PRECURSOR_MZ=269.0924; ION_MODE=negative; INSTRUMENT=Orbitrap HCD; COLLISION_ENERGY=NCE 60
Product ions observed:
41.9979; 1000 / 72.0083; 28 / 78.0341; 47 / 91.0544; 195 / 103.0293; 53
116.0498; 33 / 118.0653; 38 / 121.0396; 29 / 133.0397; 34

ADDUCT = [M-H]-
FORMULA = C15H14N2O3
DIAGNOSTIC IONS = 41.9979 = cyanate
SMILES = O=C(NC(Cc1ccccc1)C(=O)O)c1cccnc1
